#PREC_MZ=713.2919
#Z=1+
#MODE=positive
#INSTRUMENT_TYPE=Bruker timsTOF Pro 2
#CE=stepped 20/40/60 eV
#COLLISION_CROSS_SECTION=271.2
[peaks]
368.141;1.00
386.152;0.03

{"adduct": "[2M+Na]+", "neutral_mass": "345.1511", "formula": "C18H23N3O2S", "precursor_ion": "C36H46N6NaO4S2+", "fragments": "368.141 C18H23N3NaO2S+", "rdbe": "9"}
